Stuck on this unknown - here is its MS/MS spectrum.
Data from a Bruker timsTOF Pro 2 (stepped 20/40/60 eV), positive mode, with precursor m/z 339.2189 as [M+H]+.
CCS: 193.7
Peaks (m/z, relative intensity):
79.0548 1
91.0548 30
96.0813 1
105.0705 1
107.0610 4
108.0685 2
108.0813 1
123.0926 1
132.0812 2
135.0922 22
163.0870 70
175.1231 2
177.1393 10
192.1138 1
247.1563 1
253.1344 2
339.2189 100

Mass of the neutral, [M+H]+ basis: 339.2189 - 1.0073 = 338.2116 Da
24 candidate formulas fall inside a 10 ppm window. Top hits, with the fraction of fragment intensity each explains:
C17H27FN4O2 -0.5 ppm, 98%
C18H31N2O2P -2.0 ppm, 96%
C20H26N4O +2.8 ppm, 99%
C17H30N4OS -7.1 ppm, 98%
Parsimony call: C20H26N4O (+2.8 ppm, RDBE 10) beats C17H27FN4O2, which covers the fragments equally but needs more heteroatom kinds.
Identify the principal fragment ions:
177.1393 C11H17N2+, loss of C9H10N2O
163.0870 C9H11N2O+, loss of C11H16N2
135.0922 C8H11N2+, loss of C12H16N2O
107.0610 C6H7N2+, loss of C14H20N2O
91.0548 C7H7+, loss of C13H20N4O; benzyl/tropylium
The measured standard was 1-(4-benzylpiperazin-1-yl)-2-(4,5,6,7-tetrahydro-1H-1,3-benzodiazol-1-yl)ethan-1-one (C20H26N4O), SMILES c1nc2c(n1CC(=O)N1CCN(Cc3ccccc3)CC1)CCCC2.
